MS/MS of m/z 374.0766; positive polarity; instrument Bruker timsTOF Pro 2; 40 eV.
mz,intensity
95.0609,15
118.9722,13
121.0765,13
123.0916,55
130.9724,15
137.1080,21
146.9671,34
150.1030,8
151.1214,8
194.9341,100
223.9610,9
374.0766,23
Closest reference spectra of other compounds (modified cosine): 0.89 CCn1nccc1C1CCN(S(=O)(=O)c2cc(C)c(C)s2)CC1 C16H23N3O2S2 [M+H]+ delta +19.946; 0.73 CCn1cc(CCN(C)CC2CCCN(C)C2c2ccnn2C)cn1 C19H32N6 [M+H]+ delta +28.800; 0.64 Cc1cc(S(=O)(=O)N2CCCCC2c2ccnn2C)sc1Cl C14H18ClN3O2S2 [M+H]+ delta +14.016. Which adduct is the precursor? [M+H]+. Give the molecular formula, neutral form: C15H20ClN3O2S2. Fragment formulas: 194.9341 C5H4ClO2S2+, 137.1080 C8H13N2+, 123.0916 C7H11N2+. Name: 1-[(5-chloro-4-methylthiophen-2-yl)sulfonyl]-4-(1-ethyl-1H-pyrazol-5-yl)piperidine. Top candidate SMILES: CCn1nccc1C1CCN(S(=O)(=O)c2cc(C)c(Cl)s2)CC1.
